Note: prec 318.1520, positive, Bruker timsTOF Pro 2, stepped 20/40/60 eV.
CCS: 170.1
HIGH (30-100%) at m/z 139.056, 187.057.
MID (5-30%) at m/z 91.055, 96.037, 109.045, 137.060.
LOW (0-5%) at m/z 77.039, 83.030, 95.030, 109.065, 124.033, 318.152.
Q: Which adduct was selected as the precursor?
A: [M+H]+
Q: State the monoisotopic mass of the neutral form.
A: 317.1439
Q: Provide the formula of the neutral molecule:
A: C15H21F2NO4
Q: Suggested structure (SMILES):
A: COc1ccc(CNCC2CCC(CO)O2)c(OC(F)F)c1
